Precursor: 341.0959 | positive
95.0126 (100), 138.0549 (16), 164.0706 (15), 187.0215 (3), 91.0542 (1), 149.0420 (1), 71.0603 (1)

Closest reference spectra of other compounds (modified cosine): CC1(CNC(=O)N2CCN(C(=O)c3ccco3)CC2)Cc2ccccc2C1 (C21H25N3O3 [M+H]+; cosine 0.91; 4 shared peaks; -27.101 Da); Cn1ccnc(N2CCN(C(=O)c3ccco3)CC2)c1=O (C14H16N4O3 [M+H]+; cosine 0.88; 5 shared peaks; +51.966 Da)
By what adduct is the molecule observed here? [M+H]+
Top-ranked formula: C18H16N2O3S
What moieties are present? amide; benzene ring; piperazine; furan
Inferred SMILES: O=C(c1ccco1)N1CCN(c2csc3ccccc3c2=O)CC1
MS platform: Orbitrap ID-X
Collision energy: NCE 60%
